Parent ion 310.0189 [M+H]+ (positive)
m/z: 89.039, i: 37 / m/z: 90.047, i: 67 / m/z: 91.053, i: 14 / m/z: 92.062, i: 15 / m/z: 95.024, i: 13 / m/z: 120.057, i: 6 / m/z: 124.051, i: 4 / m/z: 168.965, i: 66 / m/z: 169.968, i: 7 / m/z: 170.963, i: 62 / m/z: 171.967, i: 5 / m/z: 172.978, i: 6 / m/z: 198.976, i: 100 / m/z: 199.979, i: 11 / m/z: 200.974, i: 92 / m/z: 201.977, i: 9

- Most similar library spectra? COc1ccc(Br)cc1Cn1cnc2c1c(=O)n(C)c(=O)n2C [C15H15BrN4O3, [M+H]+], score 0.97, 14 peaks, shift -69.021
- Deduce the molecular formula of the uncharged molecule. C12H12BrN3O2
- Assign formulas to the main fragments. 198.976 C8H8BrO+, 168.965 C7H6Br+, 92.062 C7H8+, 90.047 C7H6+, 89.039 C7H5+
- Which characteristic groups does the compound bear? amide, methoxy, benzene ring, pyrazole, aryl bromide
- Structure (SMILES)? N(Cc1cc(Br)ccc1OC)C(=O)c1cc[nH]n1
- Title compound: N-[(5-bromo-2-methoxyphenyl)methyl]-1H-pyrazole-3-carboxamide
- Instrument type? Bruker timsTOF Pro 2
- Energy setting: stepped 20/40/60 eV
- CCS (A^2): 160.0
